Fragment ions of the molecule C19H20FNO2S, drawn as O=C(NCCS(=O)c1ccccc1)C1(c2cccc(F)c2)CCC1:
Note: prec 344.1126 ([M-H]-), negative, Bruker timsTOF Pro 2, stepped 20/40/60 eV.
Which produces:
(149.077,22);
(125.006,1000);
(123.999,69);
(97.012,39);
(93.035,213)
